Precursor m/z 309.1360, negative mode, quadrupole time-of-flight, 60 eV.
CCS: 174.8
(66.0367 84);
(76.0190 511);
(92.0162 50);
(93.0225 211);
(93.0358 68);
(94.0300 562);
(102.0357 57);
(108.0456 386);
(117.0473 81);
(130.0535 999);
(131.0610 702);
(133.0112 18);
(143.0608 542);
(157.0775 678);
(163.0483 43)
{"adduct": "[M-H]-", "candidate_formulas": "C17H18N4O2 (+1.0 ppm), C14H27FO2S2 (-1.2 ppm), C14H19FN4O3 (-2.7 ppm), C12H19ClN8 (+3.7 ppm), C16H22O6 (+5.3 ppm); 32 CHNOPSFCl formulas within 10 ppm", "formula": "C17H18N4O2", "groups": "amide; methoxy; benzene ring; pyridine; imidazole", "smiles": "COc1ccc(C(=O)NCCCc2nc3ccccc3[nH]2)cn1"}
